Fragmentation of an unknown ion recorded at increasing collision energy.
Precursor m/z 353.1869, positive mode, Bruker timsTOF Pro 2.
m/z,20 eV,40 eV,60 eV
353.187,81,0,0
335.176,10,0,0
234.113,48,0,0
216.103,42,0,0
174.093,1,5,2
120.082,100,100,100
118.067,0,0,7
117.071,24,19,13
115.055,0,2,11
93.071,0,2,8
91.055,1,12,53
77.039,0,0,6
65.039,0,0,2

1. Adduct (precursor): [M+H]+
2. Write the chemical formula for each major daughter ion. 335.176 C21H23N2O2+; 234.113 C13H16NO3+; 216.103 C13H14NO2+; 120.082 C8H10N+; 117.071 C9H9+; 115.055 C9H7+; 91.055 C7H7+
3. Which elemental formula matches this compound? C21H24N2O3
4. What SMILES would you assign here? Cc1ccc(N2CC(C(=O)NCC(CO)c3ccccc3)CC2=O)cc1
